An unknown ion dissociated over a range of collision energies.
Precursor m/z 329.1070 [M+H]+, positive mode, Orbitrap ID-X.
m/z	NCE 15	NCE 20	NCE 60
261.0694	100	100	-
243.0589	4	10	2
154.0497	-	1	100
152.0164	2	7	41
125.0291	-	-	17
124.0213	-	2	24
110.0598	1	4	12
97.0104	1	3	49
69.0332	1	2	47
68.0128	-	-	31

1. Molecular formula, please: C16H16N4O2S
2. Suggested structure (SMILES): O=C(NCC(c1cccs1)n1cccn1)c1cc(C2CC2)on1
